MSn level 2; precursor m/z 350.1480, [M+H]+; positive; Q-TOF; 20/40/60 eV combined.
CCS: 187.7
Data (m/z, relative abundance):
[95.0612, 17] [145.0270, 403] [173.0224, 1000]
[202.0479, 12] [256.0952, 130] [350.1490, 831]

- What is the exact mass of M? 349.1402
- Write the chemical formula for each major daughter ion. 256.0952 C13H13F3NO+, 173.0224 C8H4F3O+, 145.0270 C7H4F3+
- Deduce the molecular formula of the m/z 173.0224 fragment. C8H4F3O+
- What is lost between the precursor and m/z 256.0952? C5H6N2
- Based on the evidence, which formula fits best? C18H18F3N3O
- Unsaturation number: 10
- 2D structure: O=C(c1ccc(C(F)(F)F)cc1)N1CCC(Nc2cccnc2)CC1
